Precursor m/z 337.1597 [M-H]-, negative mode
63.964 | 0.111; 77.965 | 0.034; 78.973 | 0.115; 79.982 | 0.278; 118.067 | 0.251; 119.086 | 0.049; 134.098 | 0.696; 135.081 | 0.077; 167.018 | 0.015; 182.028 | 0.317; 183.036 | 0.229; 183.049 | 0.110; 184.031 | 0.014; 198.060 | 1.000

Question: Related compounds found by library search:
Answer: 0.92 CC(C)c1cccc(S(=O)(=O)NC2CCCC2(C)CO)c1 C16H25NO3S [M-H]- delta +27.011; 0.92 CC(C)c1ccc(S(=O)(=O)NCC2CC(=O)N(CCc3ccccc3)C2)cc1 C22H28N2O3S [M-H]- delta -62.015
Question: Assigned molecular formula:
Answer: C17H26N2O3S
Question: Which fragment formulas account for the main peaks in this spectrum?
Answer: 198.060 C9H12NO2S-, 183.036 C8H9NO2S-, 182.028 C8H8NO2S-, 79.982 H2NO2S-, 78.973 HNO2S-
Question: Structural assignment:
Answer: CCNC(=O)C1(NS(=O)(=O)c2ccc(C(C)C)cc2)CCCC1
Question: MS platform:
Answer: Bruker timsTOF Pro 2
Question: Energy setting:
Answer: 60 eV
Question: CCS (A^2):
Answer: 185.3
